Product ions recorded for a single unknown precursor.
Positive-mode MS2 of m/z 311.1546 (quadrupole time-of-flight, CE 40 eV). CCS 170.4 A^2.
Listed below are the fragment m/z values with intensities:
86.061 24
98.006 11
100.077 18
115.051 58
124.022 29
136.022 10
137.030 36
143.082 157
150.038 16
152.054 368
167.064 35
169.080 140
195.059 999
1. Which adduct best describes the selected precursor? [M+H]+
2. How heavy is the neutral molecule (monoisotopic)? 310.1463
3. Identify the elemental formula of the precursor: C14H23N4O2S+
4. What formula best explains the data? C14H22N4O2S
5. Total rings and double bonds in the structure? 6
6. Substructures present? amide; urea; piperidine; thiazole
7. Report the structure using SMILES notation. N(C)(CC)C(=O)CNC(=O)N1CCC(c2nccs2)CC1
8. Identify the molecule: N-ethyl-N-methyl-2-{[4-(1,3-thiazol-2-yl)piperidine-1-carbonyl]amino}acetamide
